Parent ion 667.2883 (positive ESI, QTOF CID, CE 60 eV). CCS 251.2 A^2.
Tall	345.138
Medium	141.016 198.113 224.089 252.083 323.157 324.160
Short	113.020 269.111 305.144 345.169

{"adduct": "[2M+Na]+", "formula": "C17H20F2N2O2", "fragments": "345.138 C17H20F2N2NaO2+; 252.083 C13H12F2NO2+", "smiles": "C1(C(=O)NCC2CC2)CCCN(C(=O)c2cc(F)cc(F)c2)C1"}
